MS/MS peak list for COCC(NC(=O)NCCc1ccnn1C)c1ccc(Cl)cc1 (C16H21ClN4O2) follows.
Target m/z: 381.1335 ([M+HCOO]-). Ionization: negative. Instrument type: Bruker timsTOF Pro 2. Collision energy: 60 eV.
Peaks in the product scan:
# 30-100%
111.000 [C6H4Cl-]
# 5-30%
152.027 [C8H7ClN-] 154.009
Ion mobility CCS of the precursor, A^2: 195.6
